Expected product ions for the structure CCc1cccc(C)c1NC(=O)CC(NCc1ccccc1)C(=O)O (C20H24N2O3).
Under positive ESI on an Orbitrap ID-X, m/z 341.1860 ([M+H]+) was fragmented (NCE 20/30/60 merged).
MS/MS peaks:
Big peaks [>30%]: [91.0539 [C7H7+] 341.1849 [C20H25N2O3+]]
Mid-size peaks [5-30%]: [136.1118 [C9H14N+] 151.0865 163.1118 164.0703 [C9H10NO2+] 178.1223 [C11H16NO+] 226.1588 295.1804 [C19H23N2O+]]
Small peaks [<5%]: [108.0805 [C7H10N+] 109.0756 134.0960 [C9H12N+] 135.0914 163.0865 205.0974 [C11H13N2O2+] 205.1334 [C12H17N2O+]]
